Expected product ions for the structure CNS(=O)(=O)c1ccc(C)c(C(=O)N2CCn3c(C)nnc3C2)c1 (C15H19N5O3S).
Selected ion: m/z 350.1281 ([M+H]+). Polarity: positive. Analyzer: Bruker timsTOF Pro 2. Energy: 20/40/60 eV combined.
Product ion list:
dominant, >30%: 350.130 [C15H20N5O3S+], 212.039 [C9H10NO3S+]. intermediate, 5-30%: 137.083 [C6H9N4+], 120.081 [C8H10N+], 91.055 [C7H7+]. minor, <5%: 184.044 [C8H10NO2S+], 119.050 [C8H7O+], 89.039 [C7H5+].
